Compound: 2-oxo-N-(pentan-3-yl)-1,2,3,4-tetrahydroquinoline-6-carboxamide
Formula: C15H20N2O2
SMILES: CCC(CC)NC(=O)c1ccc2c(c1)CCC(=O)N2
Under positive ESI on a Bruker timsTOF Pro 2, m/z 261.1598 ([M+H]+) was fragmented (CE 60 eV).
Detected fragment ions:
77.039 30 "C6H5+" / 91.055 70 "C7H7+" / 92.051 8 "C6H6N+" / 94.066 7 "C6H8N+" / 103.055 6 "C8H7+" / 104.050 45 "C7H6N+" / 106.066 27 "C7H8N+" / 116.050 9 "C8H6N+" / 117.058 72 "C8H7N+" / 118.066 100 "C8H8N+" / 146.060 22 "C9H8NO+" / 174.056 26 "C10H8NO2+"
